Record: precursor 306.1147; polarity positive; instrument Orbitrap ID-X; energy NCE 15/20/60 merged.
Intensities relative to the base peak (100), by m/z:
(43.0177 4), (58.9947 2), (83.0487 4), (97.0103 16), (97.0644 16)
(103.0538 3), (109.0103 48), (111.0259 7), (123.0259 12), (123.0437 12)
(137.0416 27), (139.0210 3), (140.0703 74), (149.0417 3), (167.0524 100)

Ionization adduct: [M+H]+
What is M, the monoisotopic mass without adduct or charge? 305.1086
What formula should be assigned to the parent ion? C16H20NO3S+
Peak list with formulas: 167.0524 C9H11OS+, 140.0703 C7H10NO2+, 137.0416 C8H9S+, 109.0103 C6H5S+, 97.0644 C6H9O+
Formula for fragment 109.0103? C6H5S+
Name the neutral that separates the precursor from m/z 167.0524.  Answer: C7H9NO2
What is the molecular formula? C16H19NO3S
Calc. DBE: 8
Functional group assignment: amide; furan; thiophene
Inferred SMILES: Cc1cc(C(=O)NC2(c3cccs3)CCOCC2)c(C)o1
